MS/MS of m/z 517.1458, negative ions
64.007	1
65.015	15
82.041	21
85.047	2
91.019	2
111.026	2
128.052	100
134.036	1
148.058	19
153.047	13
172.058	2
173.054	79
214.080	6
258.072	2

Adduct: [2M-H]-
Formula: C10H11F2N3O3
Fragments: 148.058 C6H8F2NO-, 128.052 C6H7FNO-, 82.041 C3H4N3-, 65.015 C3HN2-
Name: 3-[2-(3,3-difluorocyclobutyl)acetamido]-1H-pyrazole-5-carboxylic acid
Smiles: O=C(CC1CC(F)(F)C1)Nc1cc(C(=O)O)[nH]n1
Instrument: Bruker timsTOF Pro 2
Collision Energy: 60 eV
Ccs: 227.8
